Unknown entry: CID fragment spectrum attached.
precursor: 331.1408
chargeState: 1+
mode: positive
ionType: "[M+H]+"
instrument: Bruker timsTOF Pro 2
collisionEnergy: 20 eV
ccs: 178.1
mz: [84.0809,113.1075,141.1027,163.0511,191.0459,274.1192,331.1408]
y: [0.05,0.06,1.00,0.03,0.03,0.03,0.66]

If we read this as [M+H]+, the neutral should be 331.1408 - 1.0073 = 330.1335 Da.
Within 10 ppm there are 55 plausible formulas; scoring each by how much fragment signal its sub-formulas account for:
C16H18N4O4 +2.2 ppm, 100%
C11H19ClN8O2 +4.8 ppm, 100%
C10H19N8O3P +5.3 ppm, 100%
Tied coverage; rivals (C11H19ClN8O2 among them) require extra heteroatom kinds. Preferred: C16H18N4O4, +2.2 ppm, RDBE 10.
Subformula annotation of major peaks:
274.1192 C14H16N3O3+, loss of C2H3NO
141.1027 C7H13N2O+, loss of C9H6N2O3
113.1075 C6H13N2+, loss of C10H6N2O4
84.0809 C5H10N+, loss of C11H9N3O4
Compound: CC1(C)CNC(=O)C1NCc1nc(-c2ccc3c(c2)OCO3)no1; Formula: C16H18N4O4
